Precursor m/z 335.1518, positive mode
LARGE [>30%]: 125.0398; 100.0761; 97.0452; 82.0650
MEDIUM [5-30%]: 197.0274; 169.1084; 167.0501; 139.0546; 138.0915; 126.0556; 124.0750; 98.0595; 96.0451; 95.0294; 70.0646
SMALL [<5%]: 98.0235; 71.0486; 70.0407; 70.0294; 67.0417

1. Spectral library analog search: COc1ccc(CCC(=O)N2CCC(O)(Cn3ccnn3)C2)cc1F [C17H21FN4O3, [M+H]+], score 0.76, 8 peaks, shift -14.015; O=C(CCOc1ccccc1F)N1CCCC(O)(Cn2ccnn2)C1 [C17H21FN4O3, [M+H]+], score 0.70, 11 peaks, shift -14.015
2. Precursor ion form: [M+H]+
3. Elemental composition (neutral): C16H19FN4O3
4. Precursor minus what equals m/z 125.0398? C9H14N4O2
5. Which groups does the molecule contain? amide, alcohol, benzene ring, pyrrolidine, aryl fluoride
6. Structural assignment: n1(CC2(O)CCN(C(=O)CCOc3ccc(F)cc3)C2)ccnn1
7. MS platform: Bruker timsTOF Pro 2
8. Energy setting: 40 eV
9. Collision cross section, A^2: 177.3
